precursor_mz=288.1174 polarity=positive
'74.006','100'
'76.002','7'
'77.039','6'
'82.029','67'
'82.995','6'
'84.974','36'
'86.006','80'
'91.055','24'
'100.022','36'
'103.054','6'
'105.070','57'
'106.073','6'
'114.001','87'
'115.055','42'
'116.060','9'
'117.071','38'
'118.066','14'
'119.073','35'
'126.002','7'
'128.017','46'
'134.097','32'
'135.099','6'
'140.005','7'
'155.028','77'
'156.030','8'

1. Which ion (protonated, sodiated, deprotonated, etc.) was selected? [M+H]+
2. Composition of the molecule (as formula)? C15H17N3OS
3. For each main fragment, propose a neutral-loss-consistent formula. 155.028 C6H7N2OS+, 105.070 C8H9+, 82.029 C4H4NO+
4. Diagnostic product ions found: 91.055 = benzyl/tropylium
5. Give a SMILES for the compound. CNc1snc(C)c1C(=O)N1CCc2ccccc2C1
6. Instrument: Bruker timsTOF Pro 2
7. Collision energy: 60 eV
8. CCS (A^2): 166.4
